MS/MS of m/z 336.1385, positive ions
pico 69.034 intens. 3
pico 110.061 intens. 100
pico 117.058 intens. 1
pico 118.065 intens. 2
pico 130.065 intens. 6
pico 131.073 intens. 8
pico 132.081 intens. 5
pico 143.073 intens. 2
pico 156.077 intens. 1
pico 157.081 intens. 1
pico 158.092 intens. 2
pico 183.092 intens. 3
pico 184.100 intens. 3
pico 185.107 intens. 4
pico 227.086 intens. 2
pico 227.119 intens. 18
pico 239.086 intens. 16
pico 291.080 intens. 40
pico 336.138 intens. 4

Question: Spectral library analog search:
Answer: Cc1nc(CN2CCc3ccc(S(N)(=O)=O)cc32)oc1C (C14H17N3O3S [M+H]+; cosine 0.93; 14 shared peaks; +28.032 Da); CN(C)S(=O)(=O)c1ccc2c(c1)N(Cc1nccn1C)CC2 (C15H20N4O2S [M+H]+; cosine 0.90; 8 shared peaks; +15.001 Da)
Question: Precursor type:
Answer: [M+H]+
Question: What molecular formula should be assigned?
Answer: C16H21N3O3S
Question: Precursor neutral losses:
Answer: C2H7N (dimethylamine or ethylamine) to 291.080
Question: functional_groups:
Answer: aniline nitrogen; sulfonamide; benzene ring
Question: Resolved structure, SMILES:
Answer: CCNS(=O)(=O)c1ccc2c(c1)N(Cc1nc(C)c(C)o1)CC2
Question: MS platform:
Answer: Bruker timsTOF Pro 2
Question: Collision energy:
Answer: stepped 20/40/60 eV
Question: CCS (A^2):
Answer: 175.0
